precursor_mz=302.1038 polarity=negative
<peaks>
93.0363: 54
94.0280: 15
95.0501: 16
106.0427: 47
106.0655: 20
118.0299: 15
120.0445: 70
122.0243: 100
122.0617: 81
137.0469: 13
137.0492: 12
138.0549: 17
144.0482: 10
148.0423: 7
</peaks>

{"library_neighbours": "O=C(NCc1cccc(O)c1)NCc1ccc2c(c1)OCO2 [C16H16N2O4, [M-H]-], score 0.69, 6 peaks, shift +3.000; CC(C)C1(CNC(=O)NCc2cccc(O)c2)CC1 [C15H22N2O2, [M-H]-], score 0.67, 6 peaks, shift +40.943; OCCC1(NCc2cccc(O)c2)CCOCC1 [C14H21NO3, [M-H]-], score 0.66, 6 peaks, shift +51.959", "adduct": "[M-H]-", "formula": "C16H17NO5", "fragments": "122.0617 C7H8NO-, 122.0243 C6H4NO2-, 120.0445 C7H6NO-, 118.0299 C7H4NO-, 106.0655 C7H8N-, 106.0427 C7H6O-, 95.0501 C6H7O-, 93.0363 C6H5O-", "rdbe": "9", "smiles": "Cc1cc(C(=O)NCc2cccc(OCC(=O)O)c2)c(C)o1", "instrument": "Bruker timsTOF Pro 2", "collision_energy": "60 eV", "ccs": "172.6"}
